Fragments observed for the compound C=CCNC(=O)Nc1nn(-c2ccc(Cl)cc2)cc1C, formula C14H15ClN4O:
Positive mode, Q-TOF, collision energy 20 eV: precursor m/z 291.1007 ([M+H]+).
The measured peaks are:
[291.1015,70](C14H16ClN4O+) [274.0749,5](C14H13ClN3O+) [273.0910,3](C14H14ClN4+) [248.0957,6] [234.0439,100](C11H9ClN3O+) [208.0647,15](C10H11ClN3+) [207.0568,3]
